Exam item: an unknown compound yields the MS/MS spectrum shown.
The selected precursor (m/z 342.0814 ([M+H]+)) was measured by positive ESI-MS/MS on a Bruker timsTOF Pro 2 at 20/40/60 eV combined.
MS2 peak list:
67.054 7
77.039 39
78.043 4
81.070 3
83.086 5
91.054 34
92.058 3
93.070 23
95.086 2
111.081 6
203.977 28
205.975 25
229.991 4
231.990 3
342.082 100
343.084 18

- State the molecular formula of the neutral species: C14H20BrN3O2
- Putative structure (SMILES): c1(=O)c(Br)c(NC2CC(OCC)C23CCC3)cnn1C
